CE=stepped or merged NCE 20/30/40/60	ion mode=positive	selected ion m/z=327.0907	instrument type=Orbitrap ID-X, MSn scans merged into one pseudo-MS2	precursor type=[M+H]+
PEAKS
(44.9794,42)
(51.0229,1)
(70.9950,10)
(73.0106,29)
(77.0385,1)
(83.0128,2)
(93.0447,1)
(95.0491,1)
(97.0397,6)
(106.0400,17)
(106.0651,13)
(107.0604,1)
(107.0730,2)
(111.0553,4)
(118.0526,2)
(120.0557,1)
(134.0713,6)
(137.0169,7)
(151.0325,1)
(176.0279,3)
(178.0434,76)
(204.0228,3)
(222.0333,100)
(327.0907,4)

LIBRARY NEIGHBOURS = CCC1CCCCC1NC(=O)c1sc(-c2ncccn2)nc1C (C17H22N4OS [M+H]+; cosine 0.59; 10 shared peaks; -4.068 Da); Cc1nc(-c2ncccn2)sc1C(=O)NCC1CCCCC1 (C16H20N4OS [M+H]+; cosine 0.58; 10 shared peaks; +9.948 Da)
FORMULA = C16H14N4O2S
FRAGMENTS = 222.0333 C9H8N3O2S+, 178.0434 C8H8N3S+, 106.0651 C7H8N+
SMILES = Cc1nc(-c2ncccn2)sc1C(=O)OC(C)c1ccncc1
